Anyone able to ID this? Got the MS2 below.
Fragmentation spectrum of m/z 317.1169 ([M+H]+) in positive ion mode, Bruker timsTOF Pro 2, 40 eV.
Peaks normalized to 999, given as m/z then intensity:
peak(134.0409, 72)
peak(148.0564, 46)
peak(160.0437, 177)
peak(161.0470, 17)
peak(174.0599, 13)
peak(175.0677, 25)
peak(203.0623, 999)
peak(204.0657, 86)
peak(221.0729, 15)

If [M+H]+ is correct, the neutral compound is 317.1169 - 1.0073 = 316.1096 Da.
Within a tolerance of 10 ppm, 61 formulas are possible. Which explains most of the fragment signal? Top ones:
C13H20N2O5S +1.0 ppm, 93%
C8H21ClN6O3S +3.8 ppm, 92%
C14H13FN6O2 +3.9 ppm, 100%
C9H19F2N4O4P -5.0 ppm, 85%
Best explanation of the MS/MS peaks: C14H13FN6O2 (+3.9 ppm, RDBE 11).
Sub-formulas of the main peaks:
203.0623 C11H8FN2O+, loss of C3H6N4O
160.0437 C9H5FN2+, loss of C5H9N4O2
Suggested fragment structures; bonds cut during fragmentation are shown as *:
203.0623 *C(=O)c1cc(C)n(-c2ccc(F)cc2)n1
160.0437 *c1cc(*)n(-c2ccc(F)cc2)n1
Answer: C14H13FN6O2, c1(-n2nc(C(=O)Nc3n[nH]c(OC)n3)cc2C)ccc(F)cc1
Other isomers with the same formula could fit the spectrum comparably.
